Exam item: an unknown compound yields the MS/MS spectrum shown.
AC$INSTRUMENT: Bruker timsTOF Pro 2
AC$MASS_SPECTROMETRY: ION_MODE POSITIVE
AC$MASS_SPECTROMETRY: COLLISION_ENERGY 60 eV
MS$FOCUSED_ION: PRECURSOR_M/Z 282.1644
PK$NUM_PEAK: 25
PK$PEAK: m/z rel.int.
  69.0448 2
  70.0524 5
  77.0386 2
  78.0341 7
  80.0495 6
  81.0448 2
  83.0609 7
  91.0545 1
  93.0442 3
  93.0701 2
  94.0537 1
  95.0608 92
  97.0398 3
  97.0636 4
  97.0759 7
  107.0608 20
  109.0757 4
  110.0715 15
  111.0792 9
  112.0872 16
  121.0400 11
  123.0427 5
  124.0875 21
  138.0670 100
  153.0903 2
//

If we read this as [M+H]+, the neutral should be 282.1644 - 1.0073 = 281.1571 Da.
10 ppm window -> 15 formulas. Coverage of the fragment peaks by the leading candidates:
C14H23N3OS +3.3 ppm, 100%
C7H20FN9S +8.8 ppm, 89%
C15H24NO2P +9.5 ppm, 93%
No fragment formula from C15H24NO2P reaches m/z 83.0609, yet C14H23N3OS explains it as C4H7N2+.
Chosen: C14H23N3OS. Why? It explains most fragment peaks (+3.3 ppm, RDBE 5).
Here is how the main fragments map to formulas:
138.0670 C6H8N3O+, loss of C8H16S
124.0875 C6H10N3+, loss of C8H14OS
112.0872 C5H10N3+, loss of C9H14OS
110.0715 C5H8N3+, loss of C9H16OS
95.0608 C5H7N2+, loss of C9H17NOS
Our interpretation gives 2-[(cyclohexylmethyl)sulfanyl]-N-(3,5-dimethyl-1H-pyrazol-4-yl)acetamide (C14H23N3OS): Cc1n[nH]c(C)c1NC(=O)CSCC1CCCCC1
